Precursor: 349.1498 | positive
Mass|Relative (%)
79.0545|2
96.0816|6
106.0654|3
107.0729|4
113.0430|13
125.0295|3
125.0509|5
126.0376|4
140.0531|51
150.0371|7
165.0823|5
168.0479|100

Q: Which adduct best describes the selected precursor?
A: [M+H]+
Q: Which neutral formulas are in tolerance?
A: C17H21FN4OS (+1.5 ppm), C10H18F2N10S (+5.9 ppm), C18H22FN2O2P (+6.4 ppm), C9H22F2N6O4S (+9.7 ppm); 68 CHNOPSFCl formulas within 10 ppm
Q: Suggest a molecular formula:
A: C17H21FN4OS
Q: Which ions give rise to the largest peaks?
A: 168.0479 C8H10NOS+; 165.0823 C9H10FN2+; 150.0371 C8H8NS+; 140.0531 C7H10NS+; 125.0509 C6H6FN2+
Q: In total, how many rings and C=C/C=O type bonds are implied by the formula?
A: 9
Q: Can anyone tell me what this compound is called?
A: 4-tert-butyl-N-[1-(3-fluoropyridin-2-yl)pyrrolidin-3-yl]-1,3-thiazole-5-carboxamide
Q: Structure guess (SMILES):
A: CC(C)(C)c1ncsc1C(=O)NC1CCN(c2ncccc2F)C1
Q: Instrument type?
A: Bruker timsTOF Pro 2
Q: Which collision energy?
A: 40 eV
Q: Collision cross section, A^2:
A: 180.8
